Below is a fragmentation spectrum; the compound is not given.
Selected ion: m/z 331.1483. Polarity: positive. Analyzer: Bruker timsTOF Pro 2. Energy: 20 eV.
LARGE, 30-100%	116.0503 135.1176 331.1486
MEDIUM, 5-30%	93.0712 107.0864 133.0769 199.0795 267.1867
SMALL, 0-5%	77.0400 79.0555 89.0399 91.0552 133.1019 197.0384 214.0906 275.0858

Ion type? [M+H]+
So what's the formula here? C18H22N2O2S
Does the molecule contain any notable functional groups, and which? nitrile, sulfonamide, benzene ring
Assigned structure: CC1(C)C2CCC13CS(=O)(=O)N(Cc1cccc(C#N)c1)C3C2
